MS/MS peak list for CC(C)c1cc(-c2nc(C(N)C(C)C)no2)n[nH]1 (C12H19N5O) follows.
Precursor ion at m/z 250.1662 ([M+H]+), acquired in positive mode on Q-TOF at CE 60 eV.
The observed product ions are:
{mz 67.040 intensity 10, mz 80.051 intensity 20 (C5H6N+), mz 82.052 intensity 12, mz 84.056 intensity 12, mz 91.053 intensity 4, mz 94.052 intensity 16 (C5H6N2+), mz 95.061 intensity 4 (C5H7N2+), mz 118.039 intensity 6, mz 122.046 intensity 5, mz 123.051 intensity 3, mz 135.068 intensity 9 (C6H7N4+), mz 137.072 intensity 100}
Collision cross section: 161.1
